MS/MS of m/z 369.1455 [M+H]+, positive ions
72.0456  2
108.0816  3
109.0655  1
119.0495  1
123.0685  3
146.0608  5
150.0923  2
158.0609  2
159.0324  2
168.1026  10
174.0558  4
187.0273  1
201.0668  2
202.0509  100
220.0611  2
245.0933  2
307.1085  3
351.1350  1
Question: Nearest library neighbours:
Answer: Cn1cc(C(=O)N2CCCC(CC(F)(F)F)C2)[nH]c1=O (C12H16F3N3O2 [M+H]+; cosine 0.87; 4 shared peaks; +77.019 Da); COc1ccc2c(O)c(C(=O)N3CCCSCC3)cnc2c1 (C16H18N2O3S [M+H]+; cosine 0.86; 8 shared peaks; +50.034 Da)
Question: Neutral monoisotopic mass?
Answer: 368.1372
Question: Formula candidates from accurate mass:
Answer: C20H20N2O5 (+2.7 ppm), C23H25ClS (+4.5 ppm), C15H26ClF5S (+5.0 ppm), C16H26ClFO6 (-5.4 ppm); 99 CHNOPSFCl formulas within 10 ppm
Question: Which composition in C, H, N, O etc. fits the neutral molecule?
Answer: C20H20N2O5
Question: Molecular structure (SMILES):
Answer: COc1ccc2c(O)c(C(=O)N3CCOC(c4ccc(C)o4)C3)cnc2c1
Question: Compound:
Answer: 7-methoxy-3-[2-(5-methylfuran-2-yl)morpholine-4-carbonyl]quinolin-4-ol
Question: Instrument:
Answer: Bruker timsTOF Pro 2
Question: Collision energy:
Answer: 40 eV
Question: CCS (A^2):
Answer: 185.9
